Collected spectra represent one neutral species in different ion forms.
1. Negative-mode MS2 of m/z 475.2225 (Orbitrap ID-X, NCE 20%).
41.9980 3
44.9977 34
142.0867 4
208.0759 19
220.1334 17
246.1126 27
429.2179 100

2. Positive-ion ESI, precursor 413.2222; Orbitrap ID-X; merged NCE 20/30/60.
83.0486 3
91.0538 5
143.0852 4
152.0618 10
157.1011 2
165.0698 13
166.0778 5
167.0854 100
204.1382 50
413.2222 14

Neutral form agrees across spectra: 430.2243 from 475.2225 as [M+HCOO]-, 430.2255 from 413.2222 as [M+H-H2O]+.
formula: C27H30N2O3
fragments: from the [M+H-H2O]+ precursor, 204.1382 C13H18NO+, 167.0854 C13H11+, 166.0778 C13H10+, 165.0698 C13H9+, 152.0618 C12H8+
smiles: c1ccc(C(NC(=O)NCC(O)(c2ccccc2)C2CCOCC2)c2ccccc2)cc1
